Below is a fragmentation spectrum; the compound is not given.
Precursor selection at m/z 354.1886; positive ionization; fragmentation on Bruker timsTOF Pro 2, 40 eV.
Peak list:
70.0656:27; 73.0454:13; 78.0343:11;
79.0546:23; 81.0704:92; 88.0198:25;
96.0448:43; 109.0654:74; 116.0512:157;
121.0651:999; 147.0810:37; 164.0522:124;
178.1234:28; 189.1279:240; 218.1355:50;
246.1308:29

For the [M+H]+ case the neutral comes to 354.1886 - 1.0073 = 353.1813 Da.
Filtering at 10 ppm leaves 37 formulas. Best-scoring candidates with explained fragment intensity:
C19H25F2NO3 +3.0 ppm, 100%
C15H24FN7S +4.3 ppm, 100%
C22H24FNO2 +6.3 ppm, 100%
C17H25ClFN5 +8.7 ppm, 100%
NOTE: C19H25F2NO3 and C15H24FN7S tie on coverage -> reporting C19H25F2NO3 (+3.0 ppm, RDBE 7)
Identify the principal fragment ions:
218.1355 C11H18F2NO+, loss of C8H8O2
189.1279 C13H17O+, loss of C6H9F2NO2
164.0522 C6H8F2NO2+, loss of C13H18O
121.0651 C8H9O+, loss of C11H17F2NO2
116.0512 C5H7FNO+, loss of C14H19FO2
96.0448 C5H6NO+, loss of C14H20F2O2
81.0704 C6H9+, loss of C13H17F2NO3
Fragment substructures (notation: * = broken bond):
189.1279 *C1(c2ccc(OC)cc2)CCCCC1
164.0522 *C(=O)N1CCC(OC(F)F)C1
96.0448 *C(=O)N1CCC(*)C1
81.0704 *C1(*)CCCCC1
Compound: (3S)-3-(difluoromethoxy)-1-[1-(4-methoxyphenyl)cyclohexanecarbonyl]pyrrolidine. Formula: C19H25F2NO3. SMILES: COc1ccc(C2(C(=O)N3CCC(OC(F)F)C3)CCCCC2)cc1.
